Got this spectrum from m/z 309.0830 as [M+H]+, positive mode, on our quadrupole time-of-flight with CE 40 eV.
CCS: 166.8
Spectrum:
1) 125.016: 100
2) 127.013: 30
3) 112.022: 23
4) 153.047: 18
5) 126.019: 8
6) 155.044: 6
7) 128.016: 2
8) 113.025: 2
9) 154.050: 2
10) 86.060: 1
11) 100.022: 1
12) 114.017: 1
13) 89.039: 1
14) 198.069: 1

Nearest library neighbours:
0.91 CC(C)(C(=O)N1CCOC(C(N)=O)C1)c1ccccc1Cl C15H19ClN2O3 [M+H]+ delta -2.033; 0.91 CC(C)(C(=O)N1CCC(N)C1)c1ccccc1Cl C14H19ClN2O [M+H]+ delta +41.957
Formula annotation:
C15H17ClN2OS
Fragment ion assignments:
153.047 C9H10Cl+; 125.016 C7H6Cl+; 112.022 C5H6NS+
Going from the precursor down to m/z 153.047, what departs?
C6H8N2OS
Substructure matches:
amide, benzene ring, thiazole, aryl chloride
Any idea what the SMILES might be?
c1cccc(Cl)c1C(C)(C)C(=O)NCCc1nccs1
Molecule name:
2-(2-chlorophenyl)-2-methyl-N-[2-(1,3-thiazol-2-yl)ethyl]propanamide
